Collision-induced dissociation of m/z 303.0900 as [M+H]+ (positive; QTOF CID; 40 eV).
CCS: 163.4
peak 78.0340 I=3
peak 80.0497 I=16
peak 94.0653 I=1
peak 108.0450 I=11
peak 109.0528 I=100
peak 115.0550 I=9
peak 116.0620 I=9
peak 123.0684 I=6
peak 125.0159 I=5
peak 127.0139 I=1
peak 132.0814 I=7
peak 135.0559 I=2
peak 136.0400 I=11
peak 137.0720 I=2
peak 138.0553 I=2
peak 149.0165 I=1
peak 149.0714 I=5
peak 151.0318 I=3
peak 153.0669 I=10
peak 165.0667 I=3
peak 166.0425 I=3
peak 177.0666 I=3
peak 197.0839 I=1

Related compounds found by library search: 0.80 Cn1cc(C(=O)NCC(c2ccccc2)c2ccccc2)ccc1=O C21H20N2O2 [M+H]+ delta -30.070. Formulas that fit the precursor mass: C16H15ClN2O2 (+1.7 ppm), C9H20ClFN4S2 (+8.4 ppm), C17H18OS2 (+9.3 ppm); 55 CHNOPSFCl formulas within 10 ppm. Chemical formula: C16H15ClN2O2. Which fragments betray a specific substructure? 125.0159 = chlorobenzyl. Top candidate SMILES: Cn1ccc(C(=O)NC2CC2c2cccc(Cl)c2)cc1=O.
